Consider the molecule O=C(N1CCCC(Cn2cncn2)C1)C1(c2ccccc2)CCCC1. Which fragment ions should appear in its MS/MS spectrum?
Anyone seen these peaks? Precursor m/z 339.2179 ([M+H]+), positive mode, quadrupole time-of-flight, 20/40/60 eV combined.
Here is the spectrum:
Dominant (> 30 %) | 145.1019 [C11H13+], 91.0546 [C7H7+], 339.2187 [C20H27N4O+]
Intermediate (5–30 %) | 167.1298 [C8H15N4+]
Minor (≤ 5 %) | 98.0966 [C6H12N+], 270.1864 [C18H24NO+]
Collision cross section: 181.2
